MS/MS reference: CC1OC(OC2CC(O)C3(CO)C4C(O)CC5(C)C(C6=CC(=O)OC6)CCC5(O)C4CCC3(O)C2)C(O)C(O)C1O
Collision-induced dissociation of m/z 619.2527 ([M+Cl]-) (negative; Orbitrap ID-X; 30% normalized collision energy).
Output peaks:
371.185/0.45
419.205/0.71
437.216/0.41
583.275/0.80
619.252/1.00
